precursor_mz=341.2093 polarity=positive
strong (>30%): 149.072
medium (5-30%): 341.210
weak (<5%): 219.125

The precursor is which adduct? [M+H]+
Neutral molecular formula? C18H24N6O
Which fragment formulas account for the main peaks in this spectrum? 149.072 C8H9N2O+
Seeing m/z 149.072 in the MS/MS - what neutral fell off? C10H16N4
Functional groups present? amide, pyridine, piperidine
2D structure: Cc1ccc(NC2CCN(C(=O)c3ccc(N(C)C)nc3)CC2)nn1
Which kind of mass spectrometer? Bruker timsTOF Pro 2
Energy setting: 20 eV
Collision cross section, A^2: 186.1
